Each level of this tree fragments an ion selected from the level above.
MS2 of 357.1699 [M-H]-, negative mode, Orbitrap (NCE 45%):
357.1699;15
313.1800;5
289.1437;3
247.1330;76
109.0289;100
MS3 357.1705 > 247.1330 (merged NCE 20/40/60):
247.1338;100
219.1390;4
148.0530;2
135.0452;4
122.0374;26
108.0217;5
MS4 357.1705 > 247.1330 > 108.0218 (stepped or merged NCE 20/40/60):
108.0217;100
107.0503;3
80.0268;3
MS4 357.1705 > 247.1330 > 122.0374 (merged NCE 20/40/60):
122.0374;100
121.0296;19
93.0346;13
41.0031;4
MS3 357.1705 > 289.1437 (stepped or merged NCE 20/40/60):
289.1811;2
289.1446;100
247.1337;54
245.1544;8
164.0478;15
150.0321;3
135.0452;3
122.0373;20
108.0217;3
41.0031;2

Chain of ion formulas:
C21H25O5- -(C6H6O2)-> C15H19O3- -(C9H15O)-> C6H4O2-
C21H25O5- -(C6H6O2)-> C15H19O3- -(C8H13O)-> C7H6O2-
1. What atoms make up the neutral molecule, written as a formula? C21H26O5
2. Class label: Organic oxygen compounds > Organooxygen compounds
3. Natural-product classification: Polyketides / Aromatic polyketides
4. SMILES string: O=C(CCCCCCCCc1ccc(O)c(O)c1)c1c(O)cccc1O
5. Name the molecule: Malabaricone C
